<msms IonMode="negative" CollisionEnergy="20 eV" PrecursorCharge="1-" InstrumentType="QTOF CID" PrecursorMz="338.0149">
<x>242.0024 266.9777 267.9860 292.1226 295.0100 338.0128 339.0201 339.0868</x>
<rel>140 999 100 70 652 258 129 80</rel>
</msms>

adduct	[M-H]-
formula	C13H14BrN3O3
name	N-(4-bromo-2-methylphenyl)-2-(2,4-dioxo-1,3-diazinan-1-yl)acetamide
smiles	Cc1cc(Br)ccc1NC(=O)CN1CCC(=O)NC1=O
